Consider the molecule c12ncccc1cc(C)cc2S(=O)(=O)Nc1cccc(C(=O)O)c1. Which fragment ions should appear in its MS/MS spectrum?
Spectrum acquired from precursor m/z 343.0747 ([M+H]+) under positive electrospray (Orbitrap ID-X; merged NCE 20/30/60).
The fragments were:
115.054:23 120.044:37 137.047:26 141.057:15 142.065:100 160.076:19 206.027:46 343.074:51
